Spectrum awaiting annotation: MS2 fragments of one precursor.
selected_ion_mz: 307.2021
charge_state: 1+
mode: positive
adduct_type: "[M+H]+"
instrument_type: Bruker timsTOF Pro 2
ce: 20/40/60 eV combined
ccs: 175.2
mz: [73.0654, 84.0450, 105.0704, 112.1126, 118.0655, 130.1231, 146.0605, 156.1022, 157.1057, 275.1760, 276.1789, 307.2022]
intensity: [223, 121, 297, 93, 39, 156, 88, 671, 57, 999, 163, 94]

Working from [M+H]+: M = 307.2021 - 1.0073 = 306.1948 Da.
10 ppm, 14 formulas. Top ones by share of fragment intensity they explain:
C10H26N8OS -0.7 ppm, 57%
C17H26N2O3 +1.6 ppm, 92%
C11H27N6O2P +4.9 ppm, 78%
C10H23FN8O2 +6.6 ppm, 78%
C17H26N2O3 (+1.6 ppm, RDBE 6) gives the best fit to the product ions.
Subformula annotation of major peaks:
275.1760 C16H23N2O2+, loss of methanol (CH4O)
156.1022 C8H14NO2+, loss of C9H13NO
146.0605 C9H8NO+, loss of C8H19NO2
130.1231 C7H16NO+, loss of C10H11NO2
118.0655 C8H8N+, loss of C9H19NO3
112.1126 C7H14N+, loss of C10H13NO3
105.0704 C8H9+, loss of C9H18N2O3
84.0450 C4H6NO+, loss of C13H21NO2
73.0654 C4H9O+, loss of C13H18N2O2
Substructure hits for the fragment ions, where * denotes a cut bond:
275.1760 *Cc1ccccc1CNC(=O)N1CC(C)OC(C)(C)C1
156.1022 *C(=O)N1CC(C)OC(C)(C)C1
146.0605 *Cc1ccccc1CNC(*)=O
130.1231 *N1CC(C)OC(C)(C)C1
It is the C17H26N2O3 compound drawn as COCc1ccccc1CNC(=O)N1CC(C)OC(C)(C)C1.
